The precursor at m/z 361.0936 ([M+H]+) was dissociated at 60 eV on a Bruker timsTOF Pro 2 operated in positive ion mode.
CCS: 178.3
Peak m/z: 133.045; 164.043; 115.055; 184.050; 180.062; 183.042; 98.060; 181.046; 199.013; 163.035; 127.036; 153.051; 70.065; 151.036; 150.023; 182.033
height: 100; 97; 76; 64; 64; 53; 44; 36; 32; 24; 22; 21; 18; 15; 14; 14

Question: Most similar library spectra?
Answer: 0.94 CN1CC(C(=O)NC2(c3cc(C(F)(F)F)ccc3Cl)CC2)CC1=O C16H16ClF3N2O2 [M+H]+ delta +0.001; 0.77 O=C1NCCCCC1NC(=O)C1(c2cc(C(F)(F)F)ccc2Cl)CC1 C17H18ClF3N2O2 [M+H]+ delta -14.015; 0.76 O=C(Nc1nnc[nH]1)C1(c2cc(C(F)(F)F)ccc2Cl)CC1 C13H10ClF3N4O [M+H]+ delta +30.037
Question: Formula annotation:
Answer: C16H16ClF3N2O2
Question: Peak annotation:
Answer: 184.050 C10H7F3+; 164.043 C10H6F2+; 115.055 C9H7+
Question: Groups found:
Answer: amide; lactam; benzene ring; trifluoromethyl; aryl chloride
Question: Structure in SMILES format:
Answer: O=C1CC(C(=O)NC2(c3cc(C(F)(F)F)ccc3Cl)CC2)CCN1
Question: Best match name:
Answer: N-{1-[2-chloro-5-(trifluoromethyl)phenyl]cyclopropyl}-2-oxopiperidine-4-carboxamide
